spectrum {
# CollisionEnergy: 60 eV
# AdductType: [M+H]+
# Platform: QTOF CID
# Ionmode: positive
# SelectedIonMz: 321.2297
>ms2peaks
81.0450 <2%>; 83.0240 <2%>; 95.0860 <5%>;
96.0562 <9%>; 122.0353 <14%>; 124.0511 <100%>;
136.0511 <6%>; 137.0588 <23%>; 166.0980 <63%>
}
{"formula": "C17H28N4O2", "rdbe": "6", "smiles": "O1CCN(C(=O)Nc2cc(CCC)nn2C)CC12CCCCC2", "name": "N-(1-methyl-3-propyl-1H-pyrazol-5-yl)-1-oxa-4-azaspiro[5.5]undecane-4-carboxamide"}
